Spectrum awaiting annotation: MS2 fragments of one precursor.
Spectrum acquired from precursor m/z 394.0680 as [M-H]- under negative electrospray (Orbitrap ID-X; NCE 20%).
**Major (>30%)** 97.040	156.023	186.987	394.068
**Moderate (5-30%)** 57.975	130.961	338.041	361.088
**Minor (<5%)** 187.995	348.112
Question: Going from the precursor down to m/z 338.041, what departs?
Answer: C3H4O
Question: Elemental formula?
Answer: C20H17N3O2S2
Question: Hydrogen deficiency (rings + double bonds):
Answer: 14
Question: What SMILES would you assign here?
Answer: CCC(=O)Nc1nnc(SCC(=O)c2ccc3c(c2)Cc2ccccc2-3)s1
